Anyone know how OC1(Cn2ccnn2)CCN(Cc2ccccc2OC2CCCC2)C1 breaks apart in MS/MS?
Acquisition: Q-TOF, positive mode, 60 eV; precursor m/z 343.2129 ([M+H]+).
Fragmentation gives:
107.0499;1000[C7H7O+] 77.0389;412[C6H5+] 79.0545;252[C6H7+]
CCS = 179.4
